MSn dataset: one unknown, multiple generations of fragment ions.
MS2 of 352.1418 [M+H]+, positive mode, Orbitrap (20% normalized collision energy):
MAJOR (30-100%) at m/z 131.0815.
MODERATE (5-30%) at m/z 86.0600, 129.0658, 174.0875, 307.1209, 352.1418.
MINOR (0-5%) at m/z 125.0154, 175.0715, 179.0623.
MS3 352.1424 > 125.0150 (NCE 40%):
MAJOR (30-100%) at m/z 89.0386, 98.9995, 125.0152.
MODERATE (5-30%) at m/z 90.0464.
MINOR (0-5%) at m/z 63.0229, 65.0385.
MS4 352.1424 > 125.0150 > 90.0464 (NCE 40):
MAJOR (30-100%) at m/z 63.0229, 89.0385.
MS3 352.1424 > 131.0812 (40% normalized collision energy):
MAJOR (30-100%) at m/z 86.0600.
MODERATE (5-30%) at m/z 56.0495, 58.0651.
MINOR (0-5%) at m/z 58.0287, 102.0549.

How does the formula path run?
C17H23ClN3O3+ -(C10H17N3O3)-> C7H6Cl+ -(Cl)-> C7H6+
C17H23ClN3O3+ -(C12H12ClNO)-> C5H11N2O2+
Formula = C17H22ClN3O3
Smiles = NC(=O)C1CN(C(=O)NCC2(c3ccc(Cl)cc3)CCC2)CCO1
